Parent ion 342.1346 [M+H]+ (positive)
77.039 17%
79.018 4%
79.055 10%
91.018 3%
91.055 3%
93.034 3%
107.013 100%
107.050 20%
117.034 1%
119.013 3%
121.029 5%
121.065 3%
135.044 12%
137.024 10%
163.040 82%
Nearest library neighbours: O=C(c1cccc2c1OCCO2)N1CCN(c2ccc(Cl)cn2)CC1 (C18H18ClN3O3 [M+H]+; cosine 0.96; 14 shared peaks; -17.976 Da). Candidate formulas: C10H21FN5O5P (+2.6 ppm), C19H19NO5 (+2.9 ppm), C17H21F2NO2S (+3.6 ppm); 56 CHNOPSFCl formulas within 10 ppm. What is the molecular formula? C19H19NO5. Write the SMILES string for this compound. COC(=O)C(c1ccccc1)N(C)C(=O)c1cccc2c1OCCO2. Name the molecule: methyl 2-[1-(2,3-dihydro-1,4-benzodioxin-5-yl)-N-methylformamido]-2-phenylacetate. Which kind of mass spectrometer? Bruker timsTOF Pro 2. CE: 60 eV.
